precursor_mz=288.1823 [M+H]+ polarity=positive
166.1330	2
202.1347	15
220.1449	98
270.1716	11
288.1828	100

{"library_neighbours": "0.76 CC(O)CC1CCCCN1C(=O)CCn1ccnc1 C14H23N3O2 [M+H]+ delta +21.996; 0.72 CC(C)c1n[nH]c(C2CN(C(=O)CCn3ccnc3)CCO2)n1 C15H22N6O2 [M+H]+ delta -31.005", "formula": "C15H21N5O", "fragments": "270.1716 C15H20N5+, 220.1449 C12H18N3O+, 202.1347 C12H16N3+", "smiles": "Cc1cc(C2CCCN(C(=O)CCn3ccnc3)C2)n[nH]1", "instrument": "Bruker timsTOF Pro 2", "collision_energy": "20 eV", "ccs": "159.2"}
